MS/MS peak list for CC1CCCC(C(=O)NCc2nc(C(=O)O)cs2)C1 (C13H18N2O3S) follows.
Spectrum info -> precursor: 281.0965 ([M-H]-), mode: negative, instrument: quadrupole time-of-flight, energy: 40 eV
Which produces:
m/z	Rel. Int.	ion
113.0182	1.00	C4H5N2S-
196.0809	0.18
70.9828	0.11
71.9902	0.07
164.1075	0.06
140.1058	0.04	C8H14NO-
97.9938	0.02
Ion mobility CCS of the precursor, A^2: 177.3
